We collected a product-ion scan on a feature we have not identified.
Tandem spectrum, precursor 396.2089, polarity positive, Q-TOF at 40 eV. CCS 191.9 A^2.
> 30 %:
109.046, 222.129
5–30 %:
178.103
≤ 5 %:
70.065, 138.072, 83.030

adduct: [M+H]+
formula: C23H26FN3O2
name: N-[(4-fluorophenyl)methyl]-N-({3-[(2-methylphenyl)methyl]-1,2,4-oxadiazol-5-yl}methyl)oxan-4-amine
smiles: C(c1ccc(F)cc1)N(Cc1nc(Cc2ccccc2C)no1)C1CCOCC1
